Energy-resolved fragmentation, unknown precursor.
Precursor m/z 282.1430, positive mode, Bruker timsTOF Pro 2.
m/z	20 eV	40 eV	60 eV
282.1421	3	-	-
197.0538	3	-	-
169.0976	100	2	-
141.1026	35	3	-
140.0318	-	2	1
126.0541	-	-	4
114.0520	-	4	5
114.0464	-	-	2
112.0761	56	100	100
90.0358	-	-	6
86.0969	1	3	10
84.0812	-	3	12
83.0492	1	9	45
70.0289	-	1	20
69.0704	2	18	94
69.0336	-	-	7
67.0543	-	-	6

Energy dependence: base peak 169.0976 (C8H13N2O2+) at low CE -> 112.0761 (C6H10NO+) at high CE.
In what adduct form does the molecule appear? [M+H]+
Formula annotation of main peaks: 169.0976 C8H13N2O2+, 141.1026 C7H13N2O+, 112.0761 C6H10NO+, 84.0812 C5H10N+, 83.0492 C5H7O+, 70.0289 C3H4NO+, 69.0704 C5H9+
Formula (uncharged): C11H18F3N3O2
What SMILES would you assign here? CC1CCN(C(=O)NCC(=O)N(C)CC(F)(F)F)C1
